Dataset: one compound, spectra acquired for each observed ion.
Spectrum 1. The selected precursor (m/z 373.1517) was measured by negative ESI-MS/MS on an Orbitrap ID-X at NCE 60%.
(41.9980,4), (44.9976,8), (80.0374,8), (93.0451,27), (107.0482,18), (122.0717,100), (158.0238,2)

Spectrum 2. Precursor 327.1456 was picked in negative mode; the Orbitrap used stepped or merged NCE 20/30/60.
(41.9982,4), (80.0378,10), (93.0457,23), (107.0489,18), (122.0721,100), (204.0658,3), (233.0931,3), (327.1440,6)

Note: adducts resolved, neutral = 328.1535 from 373.1517 as [M+HCOO]-; 328.1529 from 327.1456 as [M-H]-.
Chemical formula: C17H20N4O3. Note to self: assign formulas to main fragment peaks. from the [M+HCOO]- precursor, 107.0482 C5H5N3-, 93.0451 C5H5N2-, 80.0374 C4H4N2-, 44.9976 CHO2-, 41.9980 CNO-. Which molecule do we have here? ETHYL 2-[4-({1H,4H,5H,6H,7H-IMIDAZO[4,5-C]PYRIDINE-5-CARBONYL}AMINO)PHENYL]ACETATE. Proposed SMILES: CCOC(=O)Cc1ccc(NC(=O)N2CCc3nc[nH]c3C2)cc1.
